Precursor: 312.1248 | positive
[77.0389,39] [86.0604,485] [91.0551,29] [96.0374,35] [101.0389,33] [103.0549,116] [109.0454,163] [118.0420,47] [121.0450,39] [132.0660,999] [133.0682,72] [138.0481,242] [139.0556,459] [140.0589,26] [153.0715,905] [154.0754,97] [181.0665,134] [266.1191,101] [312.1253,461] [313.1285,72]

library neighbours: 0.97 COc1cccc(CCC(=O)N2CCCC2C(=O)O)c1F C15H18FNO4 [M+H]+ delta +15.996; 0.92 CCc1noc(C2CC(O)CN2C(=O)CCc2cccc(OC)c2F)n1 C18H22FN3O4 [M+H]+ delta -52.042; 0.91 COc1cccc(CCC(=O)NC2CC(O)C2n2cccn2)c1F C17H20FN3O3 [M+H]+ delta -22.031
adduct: [M+H]+
neutral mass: 311.1169
candidate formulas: C9H22N5O3PS (-1.8 ppm), C15H18FNO5 (+2.0 ppm), C13H20F3NO2S (+2.7 ppm), C10H16F3N5O3 (-9.6 ppm), C13H26ClNOS2 (+9.9 ppm); 38 CHNOPSFCl formulas within 10 ppm
formula: C15H18FNO5
rdbe: 7
smiles: COc1cccc(CCC(=O)N2CCOC(C(=O)O)C2)c1F
instrument: Bruker timsTOF Pro 2
collision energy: stepped 20/40/60 eV
ccs: 157.3
